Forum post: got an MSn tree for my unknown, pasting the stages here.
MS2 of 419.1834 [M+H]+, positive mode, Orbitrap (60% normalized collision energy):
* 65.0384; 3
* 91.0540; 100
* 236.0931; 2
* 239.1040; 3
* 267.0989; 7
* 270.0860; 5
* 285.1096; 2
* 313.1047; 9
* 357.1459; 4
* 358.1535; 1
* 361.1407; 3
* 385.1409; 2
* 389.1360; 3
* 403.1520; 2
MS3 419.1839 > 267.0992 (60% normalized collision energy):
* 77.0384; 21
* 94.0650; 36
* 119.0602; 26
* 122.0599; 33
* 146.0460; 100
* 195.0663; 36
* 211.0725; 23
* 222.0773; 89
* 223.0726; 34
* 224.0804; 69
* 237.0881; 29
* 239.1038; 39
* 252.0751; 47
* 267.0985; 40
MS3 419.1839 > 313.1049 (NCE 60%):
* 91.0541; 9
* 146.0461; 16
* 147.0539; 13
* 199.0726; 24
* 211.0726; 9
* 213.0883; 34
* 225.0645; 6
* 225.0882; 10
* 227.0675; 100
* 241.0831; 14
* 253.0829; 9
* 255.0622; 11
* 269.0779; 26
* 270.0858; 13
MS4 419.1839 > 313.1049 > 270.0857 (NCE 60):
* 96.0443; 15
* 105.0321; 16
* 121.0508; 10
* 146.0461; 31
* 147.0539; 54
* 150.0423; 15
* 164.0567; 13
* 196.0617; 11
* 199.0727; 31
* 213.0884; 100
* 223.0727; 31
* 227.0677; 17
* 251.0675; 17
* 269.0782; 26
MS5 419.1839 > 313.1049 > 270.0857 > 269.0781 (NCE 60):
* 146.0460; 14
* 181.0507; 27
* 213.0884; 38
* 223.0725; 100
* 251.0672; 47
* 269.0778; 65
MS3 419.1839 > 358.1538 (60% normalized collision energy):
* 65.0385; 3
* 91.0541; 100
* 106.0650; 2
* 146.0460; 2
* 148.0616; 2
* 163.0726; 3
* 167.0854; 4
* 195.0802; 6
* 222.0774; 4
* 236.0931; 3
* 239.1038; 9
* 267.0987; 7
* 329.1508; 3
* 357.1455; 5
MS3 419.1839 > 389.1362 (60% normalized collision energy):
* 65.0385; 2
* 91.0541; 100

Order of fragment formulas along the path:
C22H23N6O3+ -(C9H12O2)-> C13H11N6O+
C22H23N6O3+ -(C8H10)-> C14H13N6O3+
C22H23N6O3+ -(C2H6)-> C20H17N6O3+
1. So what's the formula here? C22H22N6O3
2. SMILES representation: COc1cc(Nc2nc(NCc3ccccc3)c3nccnc3n2)cc(OC)c1OC
